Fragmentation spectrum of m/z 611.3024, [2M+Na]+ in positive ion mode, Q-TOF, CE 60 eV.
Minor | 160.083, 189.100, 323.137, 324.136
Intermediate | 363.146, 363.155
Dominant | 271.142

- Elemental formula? C13H21F3N2O2
- Putative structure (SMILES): CN1CC(C(=O)NC2(CO)CCCC2)C(C(F)(F)F)C1
